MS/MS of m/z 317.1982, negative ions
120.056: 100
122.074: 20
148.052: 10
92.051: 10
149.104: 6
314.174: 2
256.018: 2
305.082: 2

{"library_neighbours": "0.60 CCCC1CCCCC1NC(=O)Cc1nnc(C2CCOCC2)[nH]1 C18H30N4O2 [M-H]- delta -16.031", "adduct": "[M-H]-", "neutral_mass": "318.2056", "formula": "C17H26N4O2", "fragments": "148.052 C7H6N3O-; 122.074 C6H8N3-; 120.056 C6H6N3-", "rdbe": "7", "smiles": "O=C(C1CCCc2[nH]nnc21)N1CCOC(C2CCCCC2)C1", "instrument": "Bruker timsTOF Pro 2", "collision_energy": "60 eV", "ccs": "254.0"}
